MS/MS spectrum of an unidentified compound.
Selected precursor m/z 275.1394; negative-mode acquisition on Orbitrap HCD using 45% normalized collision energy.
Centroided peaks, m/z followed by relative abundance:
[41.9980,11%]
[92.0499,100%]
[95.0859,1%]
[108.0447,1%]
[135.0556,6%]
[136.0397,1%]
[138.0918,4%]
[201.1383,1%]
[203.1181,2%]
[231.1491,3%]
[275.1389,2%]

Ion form [M-H]-; neutral M computed as 275.1394 + 1.0073 = 276.1467.
A 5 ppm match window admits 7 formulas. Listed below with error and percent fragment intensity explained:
C10H21ClN6O +0.5 ppm, 92%
C9H21N6O2P +1.1 ppm, 100%
C13H22F2N2S -1.8 ppm, 77%
C15H20N2O3 -2.6 ppm, 100%
C8H17FN8O2 +3.0 ppm, 97%
Rather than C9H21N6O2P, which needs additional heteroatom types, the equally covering C15H20N2O3 is selected (-2.6 ppm, RDBE 7).
Major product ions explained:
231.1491 C14H19N2O-, loss of carbon dioxide (CO2)
138.0918 C8H12NO-, loss of C7H7NO2
135.0556 C7H7N2O-, loss of C8H12O2
92.0499 C6H6N-, loss of C9H13NO3
41.9980 CNO-, loss of C14H19NO2; cyanate
Our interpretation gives 3-[1-(2-methylpyridine-4-carbonyl)piperidin-4-yl]propanoic acid (C15H20N2O3): Cc1cc(C(=O)N2CCC(CCC(=O)O)CC2)ccn1
